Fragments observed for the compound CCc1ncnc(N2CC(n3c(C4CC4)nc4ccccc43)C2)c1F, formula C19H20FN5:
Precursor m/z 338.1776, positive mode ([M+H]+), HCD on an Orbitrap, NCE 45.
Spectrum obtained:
98.0397(26)
125.0505(875) (C6H6FN2+)
152.0615(53) (C7H7FN3+)
165.0695(119)
170.0722(337) (C10H8N3+)
171.0915(28) (C11H11N2+)
180.0929(999) (C9H11FN3+)
185.1072(140) (C12H13N2+)
338.1778(29) (C19H21FN5+)
